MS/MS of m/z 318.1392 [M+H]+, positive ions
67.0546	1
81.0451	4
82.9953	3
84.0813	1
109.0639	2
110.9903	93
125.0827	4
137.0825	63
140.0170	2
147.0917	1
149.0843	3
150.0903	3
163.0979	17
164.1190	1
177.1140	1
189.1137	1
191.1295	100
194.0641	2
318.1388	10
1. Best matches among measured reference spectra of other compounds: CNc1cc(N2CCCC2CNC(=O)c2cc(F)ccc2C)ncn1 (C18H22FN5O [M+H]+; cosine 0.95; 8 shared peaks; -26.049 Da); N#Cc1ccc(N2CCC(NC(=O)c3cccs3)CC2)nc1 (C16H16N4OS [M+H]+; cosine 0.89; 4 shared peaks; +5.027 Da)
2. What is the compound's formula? C15H19N5OS
3. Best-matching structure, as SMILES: s1ccc(C(=O)NCC2CCCN2c2cc(NC)ncn2)c1
4. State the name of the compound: N-({1-[6-(methylamino)pyrimidin-4-yl]pyrrolidin-2-yl}methyl)thiophene-3-carboxamide
5. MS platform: Bruker timsTOF Pro 2
6. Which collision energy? 40 eV
7. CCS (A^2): 176.3
